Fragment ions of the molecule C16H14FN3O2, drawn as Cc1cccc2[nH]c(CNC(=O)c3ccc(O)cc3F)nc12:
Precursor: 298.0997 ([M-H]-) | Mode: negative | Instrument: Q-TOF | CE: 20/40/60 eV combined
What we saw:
Intense: m/z 111.025 [C6H4FO-] 131.062 [C8H7N2-] 144.070 [C9H8N2-] 160.088 [C9H10N3-] 186.067 [C10H8N3O-] 298.100 [C16H13FN3O2-]
Moderate: m/z 91.019 [C6H3O-] 136.020 [C7H3FNO-] 154.031 [C7H5FNO2-] 278.094 [C16H12N3O2-]
Faint: m/z 130.053 [C8H6N2-] 235.088
